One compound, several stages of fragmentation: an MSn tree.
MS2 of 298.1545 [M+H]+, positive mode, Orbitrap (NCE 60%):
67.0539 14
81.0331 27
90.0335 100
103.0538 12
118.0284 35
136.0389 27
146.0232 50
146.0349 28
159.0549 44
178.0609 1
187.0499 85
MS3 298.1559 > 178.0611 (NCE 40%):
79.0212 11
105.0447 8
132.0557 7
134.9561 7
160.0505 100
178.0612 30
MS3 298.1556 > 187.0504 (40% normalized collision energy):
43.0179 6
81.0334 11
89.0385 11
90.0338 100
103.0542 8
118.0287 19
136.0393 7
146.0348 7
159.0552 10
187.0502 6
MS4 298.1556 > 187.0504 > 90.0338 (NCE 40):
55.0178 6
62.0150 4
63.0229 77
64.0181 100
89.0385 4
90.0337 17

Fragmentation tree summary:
C17H20N3O2+ -(C7H13N)-> C10H7N2O2+ -(C4H3NO2)-> C6H4N+
FORMULA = C17H19N3O2
SMILES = Cc1nnc(-c2ccc(C(=O)N3CCC(C4CC4)C3)cc2)o1
